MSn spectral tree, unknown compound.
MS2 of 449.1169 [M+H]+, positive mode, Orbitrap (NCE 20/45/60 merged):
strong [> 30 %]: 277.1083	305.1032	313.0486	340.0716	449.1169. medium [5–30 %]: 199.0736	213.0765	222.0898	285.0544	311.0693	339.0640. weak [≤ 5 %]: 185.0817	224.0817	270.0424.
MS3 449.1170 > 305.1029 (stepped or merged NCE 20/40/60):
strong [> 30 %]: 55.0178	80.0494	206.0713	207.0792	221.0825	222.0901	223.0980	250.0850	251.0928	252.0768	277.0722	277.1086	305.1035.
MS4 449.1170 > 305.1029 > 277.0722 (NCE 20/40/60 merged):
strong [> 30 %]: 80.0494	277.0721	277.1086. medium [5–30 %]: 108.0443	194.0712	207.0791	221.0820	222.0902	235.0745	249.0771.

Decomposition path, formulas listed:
C24H19ClFN4O2+ -(C7H6ClF)-> C17H13N4O2+ -(C2H4)-> C15H9N4O2+
1. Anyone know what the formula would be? C24H18ClFN4O2
2. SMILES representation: C=CC(=O)Nc1ccc2ncnc(Nc3ccc(OCc4cccc(F)c4)c(Cl)c3)c2c1
3. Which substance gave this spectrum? Allitinib
